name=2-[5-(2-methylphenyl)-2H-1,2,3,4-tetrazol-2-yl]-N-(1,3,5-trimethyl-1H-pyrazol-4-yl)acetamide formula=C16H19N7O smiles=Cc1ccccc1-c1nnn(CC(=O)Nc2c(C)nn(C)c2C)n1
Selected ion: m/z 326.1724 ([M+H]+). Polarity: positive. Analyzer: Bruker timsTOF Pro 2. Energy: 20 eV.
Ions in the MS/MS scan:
140.0831|31 C6H10N3O+
150.1031|53 C8H12N3+
152.0824|224 C7H10N3O+
153.1151|29
298.1669|999
CCS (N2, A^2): 186.2
